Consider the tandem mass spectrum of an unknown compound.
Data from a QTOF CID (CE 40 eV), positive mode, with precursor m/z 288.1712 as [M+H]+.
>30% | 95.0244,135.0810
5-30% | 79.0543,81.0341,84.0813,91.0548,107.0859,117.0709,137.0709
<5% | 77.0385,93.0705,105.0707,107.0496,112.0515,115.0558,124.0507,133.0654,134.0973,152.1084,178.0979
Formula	C16H21N3O2
Smiles	N1(C(=O)c2ccnn2CCC)CCCCC1c1ccco1
